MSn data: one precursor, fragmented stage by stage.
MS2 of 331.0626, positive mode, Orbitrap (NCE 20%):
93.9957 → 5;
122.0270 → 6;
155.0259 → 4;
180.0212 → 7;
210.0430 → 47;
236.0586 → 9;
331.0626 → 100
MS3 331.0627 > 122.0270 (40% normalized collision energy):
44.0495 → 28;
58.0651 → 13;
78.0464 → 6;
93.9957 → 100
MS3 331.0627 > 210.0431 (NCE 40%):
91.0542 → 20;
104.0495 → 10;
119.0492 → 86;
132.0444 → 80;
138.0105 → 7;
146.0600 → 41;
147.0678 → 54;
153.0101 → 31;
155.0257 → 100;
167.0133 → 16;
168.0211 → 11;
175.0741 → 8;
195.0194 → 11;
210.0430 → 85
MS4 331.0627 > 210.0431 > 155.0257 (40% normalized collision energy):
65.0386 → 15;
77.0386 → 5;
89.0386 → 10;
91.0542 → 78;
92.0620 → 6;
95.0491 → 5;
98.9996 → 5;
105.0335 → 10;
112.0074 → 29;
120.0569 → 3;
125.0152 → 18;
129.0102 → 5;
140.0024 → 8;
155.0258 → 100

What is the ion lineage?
C12H16ClN4O3S+ -(C9H8ClN3O)-> C3H8NO2S+
C12H16ClN4O3S+ -(C3H7NO2S)-> C9H9ClN3O+ -(CHN3)-> C8H8ClO+
- What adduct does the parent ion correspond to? [M+H]+
- What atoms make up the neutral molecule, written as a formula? C12H15ClN4O3S
- SMILES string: c1c(OC)ccc(-c2cn(CCS(=O)(=O)NC)nn2)c1Cl
- State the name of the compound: 2-[4-(2-chloro-4-methoxyphenyl)-1H-1,2,3-triazol-1-yl]-N-methylethane-1-sulfonamide
